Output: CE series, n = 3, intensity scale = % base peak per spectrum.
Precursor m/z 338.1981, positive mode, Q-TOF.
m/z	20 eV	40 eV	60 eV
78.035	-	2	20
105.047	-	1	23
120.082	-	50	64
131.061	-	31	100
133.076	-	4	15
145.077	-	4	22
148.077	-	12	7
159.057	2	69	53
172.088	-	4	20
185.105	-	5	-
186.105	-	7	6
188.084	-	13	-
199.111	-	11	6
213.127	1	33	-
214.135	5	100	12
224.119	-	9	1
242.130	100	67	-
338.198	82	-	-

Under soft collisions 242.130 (C14H16N3O+) leads; under hard collisions 131.061 (C8H7N2+) leads.
adduct: [M+H]+
formula: C19H23N5O
smiles: Cc1cc(C)n(CC2CCCN2Cc2cc(=O)n3ccccc3n2)n1
name: 2-({2-[(3,5-dimethyl-1H-pyrazol-1-yl)methyl]pyrrolidin-1-yl}methyl)-4H-pyrido[1,2-a]pyrimidin-4-one
